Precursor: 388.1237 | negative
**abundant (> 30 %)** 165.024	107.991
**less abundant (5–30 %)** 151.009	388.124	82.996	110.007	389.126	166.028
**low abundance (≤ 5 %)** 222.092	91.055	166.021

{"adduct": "[M-H]-", "neutral_mass": "389.1310", "candidate_formulas": "C21H19N5OS (-0.1 ppm), C13H20F5N5OS (+0.3 ppm), C14H29Cl2N3O3S (+0.8 ppm), C19H26Cl2FNO2 (-3.8 ppm), C17H25ClFN3O2S (-7.8 ppm); 115 CHNOPSFCl formulas within 10 ppm", "formula": "C21H19N5OS", "smiles": "O=C(Cn1nnc(-c2cccs2)n1)NC(Cc1ccccc1)c1ccccc1", "instrument": "Bruker timsTOF Pro 2", "collision_energy": "20 eV", "ccs": "194.8"}
